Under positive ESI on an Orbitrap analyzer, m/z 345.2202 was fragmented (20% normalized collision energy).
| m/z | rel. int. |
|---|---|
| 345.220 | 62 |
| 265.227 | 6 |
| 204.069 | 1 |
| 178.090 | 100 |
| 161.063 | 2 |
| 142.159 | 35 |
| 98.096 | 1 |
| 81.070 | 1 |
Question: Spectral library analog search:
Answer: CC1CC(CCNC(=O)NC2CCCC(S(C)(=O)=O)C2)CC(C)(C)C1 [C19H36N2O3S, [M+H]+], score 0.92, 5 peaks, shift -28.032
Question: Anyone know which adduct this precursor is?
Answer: [M+H]+
Question: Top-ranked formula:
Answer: C17H32N2O3S
Question: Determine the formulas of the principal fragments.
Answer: 265.227 C16H29N2O+, 178.090 C7H16NO2S+, 142.159 C9H20N+
Question: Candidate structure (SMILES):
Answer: CC1CCCCC1CCNC(=O)NC1CCCC(S(C)(=O)=O)C1
